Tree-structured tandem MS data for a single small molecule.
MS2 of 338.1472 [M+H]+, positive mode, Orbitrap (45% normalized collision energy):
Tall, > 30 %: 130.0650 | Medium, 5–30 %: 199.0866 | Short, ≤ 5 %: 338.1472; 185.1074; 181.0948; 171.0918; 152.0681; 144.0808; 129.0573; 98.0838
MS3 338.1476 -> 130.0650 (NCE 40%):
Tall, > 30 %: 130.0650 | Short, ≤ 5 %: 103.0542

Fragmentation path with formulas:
C17H19F3N3O+ -(C8H11F3N2O)-> C9H8N+
Formula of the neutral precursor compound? C17H18F3N3O
Output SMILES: CC1CN(C(=O)c2ccnc3ccccc23)CCN1CC(F)(F)F
